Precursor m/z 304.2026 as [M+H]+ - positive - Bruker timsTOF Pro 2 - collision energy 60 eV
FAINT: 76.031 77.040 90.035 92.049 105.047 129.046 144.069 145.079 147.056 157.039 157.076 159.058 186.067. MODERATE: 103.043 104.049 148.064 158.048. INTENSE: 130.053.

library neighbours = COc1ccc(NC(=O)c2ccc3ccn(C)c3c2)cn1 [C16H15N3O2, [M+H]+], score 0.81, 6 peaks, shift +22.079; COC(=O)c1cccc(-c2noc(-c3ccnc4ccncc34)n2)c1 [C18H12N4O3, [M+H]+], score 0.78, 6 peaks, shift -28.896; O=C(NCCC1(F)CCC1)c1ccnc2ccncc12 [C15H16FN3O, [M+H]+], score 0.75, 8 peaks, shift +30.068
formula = C17H25N3O2
groups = amide; alcohol; benzene ring; imidazole
smiles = CCC(CC)CN(CC)C(=O)c1ccc2[nH]c(CO)nc2c1
